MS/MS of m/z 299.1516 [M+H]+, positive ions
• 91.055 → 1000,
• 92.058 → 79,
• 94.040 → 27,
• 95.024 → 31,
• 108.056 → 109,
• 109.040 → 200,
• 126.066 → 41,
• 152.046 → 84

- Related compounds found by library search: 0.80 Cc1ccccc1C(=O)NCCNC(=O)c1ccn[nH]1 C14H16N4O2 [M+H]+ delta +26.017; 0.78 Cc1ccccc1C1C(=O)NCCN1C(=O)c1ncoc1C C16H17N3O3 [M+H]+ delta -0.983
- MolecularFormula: C16H18N4O2
- Fragment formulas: 109.040 C5H5N2O+; 108.056 C5H6N3+; 91.055 C7H7+
- Identify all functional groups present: methoxy, urea, benzene ring, pyrimidine
- Structure, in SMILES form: COc1nccc(NC(=O)N2CC(C)C2c2ccccc2)n1
- Which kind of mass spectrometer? Bruker timsTOF Pro 2
- CE: 60 eV
